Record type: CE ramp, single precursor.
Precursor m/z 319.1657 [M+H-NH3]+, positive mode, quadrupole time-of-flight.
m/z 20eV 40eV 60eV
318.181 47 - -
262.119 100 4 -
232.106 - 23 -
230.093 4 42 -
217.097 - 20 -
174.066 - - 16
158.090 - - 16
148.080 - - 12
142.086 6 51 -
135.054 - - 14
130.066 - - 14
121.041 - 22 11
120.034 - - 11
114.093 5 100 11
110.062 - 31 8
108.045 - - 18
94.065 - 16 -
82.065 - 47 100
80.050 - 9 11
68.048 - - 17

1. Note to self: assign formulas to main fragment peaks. 217.097 C12H13N2O2+; 142.086 C7H12NO2+; 135.054 C7H7N2O+; 130.066 C9H8N+; 121.041 C6H5N2O+; 120.034 C6H4N2O+; 114.093 C6H12NO+; 110.062 C6H8NO+
2. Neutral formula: C17H25N3O4
3. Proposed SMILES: C1CCN(C(=O)c2cccnc2OCC(C)C)C1(COC)C(N)=O
